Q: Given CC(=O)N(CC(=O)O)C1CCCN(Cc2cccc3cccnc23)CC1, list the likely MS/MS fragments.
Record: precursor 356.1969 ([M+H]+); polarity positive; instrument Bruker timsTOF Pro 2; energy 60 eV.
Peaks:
strong (>30%): 142.066
medium (5-30%): 115.055 141.058
weak (<5%): 116.051
Collision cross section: 182.2
